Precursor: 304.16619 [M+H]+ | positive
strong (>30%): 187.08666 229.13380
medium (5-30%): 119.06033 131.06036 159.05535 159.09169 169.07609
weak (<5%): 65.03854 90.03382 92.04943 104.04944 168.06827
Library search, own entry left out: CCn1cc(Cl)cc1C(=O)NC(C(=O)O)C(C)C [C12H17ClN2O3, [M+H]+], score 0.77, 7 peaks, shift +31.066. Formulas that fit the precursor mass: C11H24F3N3OS (-1.0 ppm), C13H22FN3O4 (-1.7 ppm), C16H21N3O3 (+2.1 ppm), C13H25ClF3NO (+4.1 ppm), C12H25F3NO2P (+4.7 ppm); 11 CHNOPSFCl formulas within 5 ppm. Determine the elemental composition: C16H21N3O3. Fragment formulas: 229.13380 C14H17N2O+; 187.08666 C11H11N2O+; 169.07609 C11H9N2+; 168.06827 C11H8N2+; 159.09169 C10H11N2+; 159.05535 C9H7N2O+; 131.06036 C8H7N2+; 119.06033 C7H7N2+. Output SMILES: CCCn1c(=O)c(CCCOC(=O)NC)nc2ccccc21. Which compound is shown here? Bamaquimast. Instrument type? Orbitrap ID-X, MSn scans merged into one pseudo-MS2. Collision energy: merged NCE 15/20/30/40/60.
